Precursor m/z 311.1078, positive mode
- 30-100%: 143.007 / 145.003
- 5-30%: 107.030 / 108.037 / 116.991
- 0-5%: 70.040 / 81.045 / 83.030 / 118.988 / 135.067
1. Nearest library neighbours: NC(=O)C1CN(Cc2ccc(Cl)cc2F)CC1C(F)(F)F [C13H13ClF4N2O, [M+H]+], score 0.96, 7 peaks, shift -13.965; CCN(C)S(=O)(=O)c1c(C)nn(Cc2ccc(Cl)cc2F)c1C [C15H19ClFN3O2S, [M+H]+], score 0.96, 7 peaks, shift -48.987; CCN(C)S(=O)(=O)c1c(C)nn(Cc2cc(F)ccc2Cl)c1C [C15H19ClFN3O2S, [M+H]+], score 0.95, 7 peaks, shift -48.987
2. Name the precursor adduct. [M+H]+
3. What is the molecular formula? C14H16ClFN4O
4. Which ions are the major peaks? 143.007 C7H5ClF+, 108.037 C7H5F+, 107.030 C7H4F+
5. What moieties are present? methoxy; tertiary amine; benzene ring; pyrrolidine; aryl fluoride; aryl chloride
6. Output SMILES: COC1CC(c2ncn[nH]2)N(Cc2ccc(F)c(Cl)c2)C1
7. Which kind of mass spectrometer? Bruker timsTOF Pro 2
8. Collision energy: 60 eV
9. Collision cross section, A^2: 167.7
